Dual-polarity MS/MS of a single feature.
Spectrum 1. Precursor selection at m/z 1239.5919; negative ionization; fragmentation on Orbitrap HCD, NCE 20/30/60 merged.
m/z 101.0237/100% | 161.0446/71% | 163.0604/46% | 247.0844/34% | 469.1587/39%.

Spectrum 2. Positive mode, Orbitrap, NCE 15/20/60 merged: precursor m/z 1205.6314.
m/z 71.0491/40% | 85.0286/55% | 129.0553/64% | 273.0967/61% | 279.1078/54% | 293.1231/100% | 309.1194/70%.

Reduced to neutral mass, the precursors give 1204.6225 from 1239.5919 as [M+Cl]-, 1204.6241 from 1205.6314 as [M+H]+.
FORMULA: C59H96O25
FRAGMENTS: from the [M+Cl]- precursor, 163.0604 C6H11O5-; 161.0446 C6H9O5-; 101.0237 C4H5O3-
CLASS: Lipids and lipid-like molecules > Prenol lipids
NAME: Hederasaponin B
SMILES: CC1OC(OC2C(CO)OC(OCC3OC(OC(=O)C45CCC(C)(C)CC4C4=CCC6C7(C)CCC(OC8OCC(O)C(O)C8OC8OC(C)C(O)C(O)C8O)C(C)(C)C7CCC6(C)C4(C)CC5)C(O)C(O)C3O)C(O)C2O)C(O)C(O)C1O
